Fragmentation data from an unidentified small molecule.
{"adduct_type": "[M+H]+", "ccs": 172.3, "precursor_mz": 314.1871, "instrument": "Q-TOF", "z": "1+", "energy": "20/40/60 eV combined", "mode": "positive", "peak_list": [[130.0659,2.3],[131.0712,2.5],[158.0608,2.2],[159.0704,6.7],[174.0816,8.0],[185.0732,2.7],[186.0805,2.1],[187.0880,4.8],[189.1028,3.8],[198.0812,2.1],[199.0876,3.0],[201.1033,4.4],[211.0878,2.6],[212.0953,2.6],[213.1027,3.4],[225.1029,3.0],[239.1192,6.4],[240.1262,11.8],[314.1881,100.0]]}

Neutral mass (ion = [M+H]+): 314.1871 - 1.0073 = 313.1798 Da.
Candidate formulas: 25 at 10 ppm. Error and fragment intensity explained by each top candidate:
C18H23N3O2 +2.5 ppm, 97%
C16H28NO3P -2.7 ppm, 75%
C8H21F2N9O2 +3.8 ppm, 90%
C10H27N5O4S +4.6 ppm, 69%
C11H20FN9O +7.5 ppm, 84%
We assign C18H23N3O2, which fits the MS/MS peaks best (+2.5 ppm; RDBE = 9).
What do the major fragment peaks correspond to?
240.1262 C15H16N2O+, loss of C3H8NO
239.1192 C15H15N2O+, loss of C3H9NO
187.0880 C11H11N2O+, loss of C7H13NO
174.0816 C10H10N2O+, loss of C8H14NO
159.0704 C10H9NO+, loss of C8H15N2O
Which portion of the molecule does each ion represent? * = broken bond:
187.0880 *N(*)c1c(C)cnc2c(OC)cccc12
Formula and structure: C18H23N3O2; c1cc(OC)c2ncc(C)c(N3CCCC(CC(N)=O)C3)c2c1
Without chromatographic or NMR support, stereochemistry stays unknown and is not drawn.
